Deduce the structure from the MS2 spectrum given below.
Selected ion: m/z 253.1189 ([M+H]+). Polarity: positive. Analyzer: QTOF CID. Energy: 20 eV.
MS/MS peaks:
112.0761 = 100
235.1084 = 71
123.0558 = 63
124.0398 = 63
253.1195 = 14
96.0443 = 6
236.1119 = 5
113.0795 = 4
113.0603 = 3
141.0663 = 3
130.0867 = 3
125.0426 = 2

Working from [M+H]+: M = 253.1189 - 1.0073 = 252.1116 Da.
14 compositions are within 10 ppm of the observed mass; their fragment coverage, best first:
C12H16N2O4 +2.4 ppm, 95%
C10H18F2N2OS +3.3 ppm, 54%
C10H13FN6O -7.4 ppm, 52%
m/z 124.0398: C6H6NO2+ (C12H16N2O4); unassigned (C10H18F2N2OS).
Most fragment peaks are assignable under C12H16N2O4, so it is kept (+2.4 ppm, RDBE 6).
Major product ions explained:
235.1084 C12H15N2O3+, loss of water (H2O)
124.0398 C6H6NO2+, loss of C6H11NO2
123.0558 C6H7N2O+, loss of C6H10O3
112.0761 C6H10NO+, loss of C6H7NO3
96.0443 C5H6NO+, loss of C7H11NO3
For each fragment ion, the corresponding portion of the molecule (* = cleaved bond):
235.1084 *C(=O)C1CCC(NC(=O)Cc2cc(C)on2)C1
124.0398 *C(=O)Cc1cc(C)on1
96.0443 *Cc1cc(C)on1
Annotation: c1(CC(=O)NC2CCC(C(=O)O)C2)cc(C)on1, C12H16N2O4
Other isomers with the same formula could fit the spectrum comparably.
